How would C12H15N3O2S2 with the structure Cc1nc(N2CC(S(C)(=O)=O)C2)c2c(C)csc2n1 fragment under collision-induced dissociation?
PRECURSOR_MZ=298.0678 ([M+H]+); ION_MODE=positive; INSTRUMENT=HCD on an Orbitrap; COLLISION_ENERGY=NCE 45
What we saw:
**major** 204.0592 [C10H10N3S+],218.0749 [C11H12N3S+]
**moderate** 163.0325 [C8H7N2S+],190.0435 [C9H8N3S+],192.0590 [C9H10N3S+],203.0639 [C11H11N2S+],206.0748 [C10H12N3S+],234.0699
